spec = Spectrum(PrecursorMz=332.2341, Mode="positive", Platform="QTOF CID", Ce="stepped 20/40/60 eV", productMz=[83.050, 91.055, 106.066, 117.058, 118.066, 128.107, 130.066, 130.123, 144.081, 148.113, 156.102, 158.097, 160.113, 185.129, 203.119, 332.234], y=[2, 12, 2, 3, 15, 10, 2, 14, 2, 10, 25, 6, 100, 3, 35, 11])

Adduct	[M+H]+
Neutral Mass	331.2260
Formula	C19H29N3O2
Diagnostic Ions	91.055 = benzyl/tropylium
Groups	aniline nitrogen, urea, benzene ring, pyrrolidine
Name	3-ethyl-3-[(oxolan-2-yl)methyl]-1-{[2-(pyrrolidin-1-yl)phenyl]methyl}urea
Smiles	CCN(CC1CCCO1)C(=O)NCc1ccccc1N1CCCC1
